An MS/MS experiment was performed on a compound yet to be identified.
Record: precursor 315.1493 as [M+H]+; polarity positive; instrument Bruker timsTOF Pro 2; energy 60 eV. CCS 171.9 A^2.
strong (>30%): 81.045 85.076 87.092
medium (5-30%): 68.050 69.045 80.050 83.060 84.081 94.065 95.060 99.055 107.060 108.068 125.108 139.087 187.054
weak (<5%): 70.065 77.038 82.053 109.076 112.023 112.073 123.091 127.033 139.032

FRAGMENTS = 187.054 C7H11N2O2S+, 125.108 C7H13N2+, 87.092 C4H11N2+, 85.076 C4H9N2+, 81.045 C4H5N2+
FORMULA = C13H22N4O3S
SMILES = CC(=O)N1CCN(S(=O)(=O)c2cn[nH]c2C(C)(C)C)CC1
NAME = 1-{4-[(5-tert-butyl-1H-pyrazol-4-yl)sulfonyl]piperazin-1-yl}ethan-1-one
